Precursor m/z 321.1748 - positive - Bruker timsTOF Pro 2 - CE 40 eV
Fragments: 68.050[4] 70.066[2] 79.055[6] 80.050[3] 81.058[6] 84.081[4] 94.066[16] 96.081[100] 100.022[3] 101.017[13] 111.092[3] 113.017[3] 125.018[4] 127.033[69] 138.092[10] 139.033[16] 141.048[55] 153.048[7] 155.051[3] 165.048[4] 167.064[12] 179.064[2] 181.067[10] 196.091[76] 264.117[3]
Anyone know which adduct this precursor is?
[M+H]+
Which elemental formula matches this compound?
C16H24N4OS
Propose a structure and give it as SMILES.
CC1CN(Cc2ncc(C(C)(C)C)o2)CCN1c1nccs1
